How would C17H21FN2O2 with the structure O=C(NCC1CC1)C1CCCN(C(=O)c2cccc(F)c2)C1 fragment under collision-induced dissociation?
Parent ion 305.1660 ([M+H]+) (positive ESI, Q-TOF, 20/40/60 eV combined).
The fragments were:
75.024[4] 95.030[47](C6H4F+) 123.025[100](C7H4FO+) 206.099[15](C12H13FNO+) 233.109[4](C13H14FN2O+) 234.093[47](C13H13FNO2+) 251.120[4](C13H16FN2O2+) 305.166[55](C17H22FN2O2+)
Ion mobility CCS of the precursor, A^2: 173.7
